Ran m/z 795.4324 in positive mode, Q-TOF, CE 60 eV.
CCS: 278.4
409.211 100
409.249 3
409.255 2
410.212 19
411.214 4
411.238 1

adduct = [2M+Na]+
formula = C22H30N2O4
precursor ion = C44H60N4NaO8+
